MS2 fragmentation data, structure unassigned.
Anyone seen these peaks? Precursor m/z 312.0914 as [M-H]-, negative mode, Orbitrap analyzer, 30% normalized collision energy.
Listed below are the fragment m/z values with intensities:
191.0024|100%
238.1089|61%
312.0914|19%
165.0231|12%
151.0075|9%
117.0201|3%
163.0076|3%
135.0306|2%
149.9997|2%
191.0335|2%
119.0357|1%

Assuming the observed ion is [M-H]-, M is 312.0914 + 1.0073 = 313.0987 Da.
5 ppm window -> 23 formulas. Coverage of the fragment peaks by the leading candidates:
C14H17ClFN3O2 -2.1 ppm, 65%
C11H20FNO6S -2.7 ppm, 84%
C15H15N5OS -3.4 ppm, 99%
C15H21ClNO2P -3.7 ppm, 65%
Assigned: C15H15N5OS; ppm error -3.4; rings + double bonds 11.
With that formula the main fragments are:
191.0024 C7H3N4OS-, loss of C8H11N
165.0231 C6H5N4S-, loss of C9H9NO
151.0075 C5H3N4S-, loss of C10H11NO
Parts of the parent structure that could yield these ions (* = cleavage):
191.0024 *C(=O)CSc1ncnc2nc[nH]c12
165.0231 *CSc1ncnc2nc[nH]c12
151.0075 *Sc1ncnc2nc[nH]c12
In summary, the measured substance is Cc1cccc(C)c1NC(=O)CSc1ncnc2nc[nH]c12, of composition C15H15N5OS.
